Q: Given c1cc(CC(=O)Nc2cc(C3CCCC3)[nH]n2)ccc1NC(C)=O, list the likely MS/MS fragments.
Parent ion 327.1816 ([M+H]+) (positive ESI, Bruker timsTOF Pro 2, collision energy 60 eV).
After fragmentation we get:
mass=152.119;height=10 = C8H14N3+
mass=106.066;height=100 = C7H8N+
mass=84.056;height=35 = C3H6N3+
mass=79.054;height=4 = C6H7+
mass=77.039;height=5 = C6H5+
Collision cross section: 186.7
